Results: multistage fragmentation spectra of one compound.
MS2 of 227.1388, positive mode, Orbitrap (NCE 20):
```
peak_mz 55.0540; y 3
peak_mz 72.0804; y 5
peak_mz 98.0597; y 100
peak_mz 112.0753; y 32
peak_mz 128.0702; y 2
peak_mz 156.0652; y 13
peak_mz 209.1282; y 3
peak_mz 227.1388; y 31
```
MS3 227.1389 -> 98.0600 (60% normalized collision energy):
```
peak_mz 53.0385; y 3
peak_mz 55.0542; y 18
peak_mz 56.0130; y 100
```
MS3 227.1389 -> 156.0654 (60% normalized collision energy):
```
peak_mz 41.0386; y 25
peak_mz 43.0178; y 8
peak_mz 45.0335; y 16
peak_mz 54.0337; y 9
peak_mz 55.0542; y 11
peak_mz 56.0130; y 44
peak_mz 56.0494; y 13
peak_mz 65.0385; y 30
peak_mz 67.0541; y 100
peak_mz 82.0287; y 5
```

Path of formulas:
C11H19N2O3+ -(C6H11NO2)-> C5H8NO+
C11H19N2O3+ -(C4H9N)-> C7H10NO3+
In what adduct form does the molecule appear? [M+H]+. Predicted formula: C11H18N2O3. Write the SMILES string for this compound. C1CC(C(=O)O)CCN1C(=O)N1CCCC1.
